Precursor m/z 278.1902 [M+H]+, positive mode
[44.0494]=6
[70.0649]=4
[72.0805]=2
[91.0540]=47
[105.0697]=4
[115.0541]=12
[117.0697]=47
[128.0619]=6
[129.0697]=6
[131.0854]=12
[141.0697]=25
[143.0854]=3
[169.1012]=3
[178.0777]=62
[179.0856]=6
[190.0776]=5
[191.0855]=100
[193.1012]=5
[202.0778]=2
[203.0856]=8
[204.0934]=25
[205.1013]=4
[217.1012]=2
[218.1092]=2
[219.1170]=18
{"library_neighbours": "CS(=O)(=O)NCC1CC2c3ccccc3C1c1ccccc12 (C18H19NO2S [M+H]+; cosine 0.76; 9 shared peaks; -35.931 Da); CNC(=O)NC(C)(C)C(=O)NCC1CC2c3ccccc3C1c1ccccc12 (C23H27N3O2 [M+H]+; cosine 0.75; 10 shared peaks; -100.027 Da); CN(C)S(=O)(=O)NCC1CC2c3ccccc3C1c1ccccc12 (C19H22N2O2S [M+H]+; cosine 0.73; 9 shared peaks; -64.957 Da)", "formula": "C20H23N", "diagnostic_ions": "91.0540 = benzyl/tropylium", "smiles": "c12ccccc1C1CCC2(CCCNC)c2ccccc21", "name": "maprotiline", "instrument": "Orbitrap ID-X", "collision_energy": "60% (normalized)"}
